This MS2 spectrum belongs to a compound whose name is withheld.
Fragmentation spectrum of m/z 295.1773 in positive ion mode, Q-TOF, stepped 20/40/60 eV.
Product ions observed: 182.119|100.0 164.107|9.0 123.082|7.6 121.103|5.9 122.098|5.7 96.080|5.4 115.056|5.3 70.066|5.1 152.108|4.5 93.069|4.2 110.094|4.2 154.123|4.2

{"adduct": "[M+H]+", "formula": "C14H22N4O3", "smiles": "C1COCCC1C1CCN(C(=O)NCc2nonc2C)C1"}
